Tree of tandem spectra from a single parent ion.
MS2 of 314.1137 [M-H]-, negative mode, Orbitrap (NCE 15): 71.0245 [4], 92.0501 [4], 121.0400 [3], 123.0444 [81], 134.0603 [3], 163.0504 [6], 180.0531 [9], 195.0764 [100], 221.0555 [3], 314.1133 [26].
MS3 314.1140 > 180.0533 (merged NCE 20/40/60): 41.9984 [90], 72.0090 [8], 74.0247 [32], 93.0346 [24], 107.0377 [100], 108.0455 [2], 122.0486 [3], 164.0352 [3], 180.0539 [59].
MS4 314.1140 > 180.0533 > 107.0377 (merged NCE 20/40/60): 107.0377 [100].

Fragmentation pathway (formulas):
C16H16N3O4- -(C8H8NO)-> C8H8N2O3-
Identify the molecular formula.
C16H17N3O4
Give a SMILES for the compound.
COc1ccccc1OCC(=O)NNC(=O)Nc1ccccc1
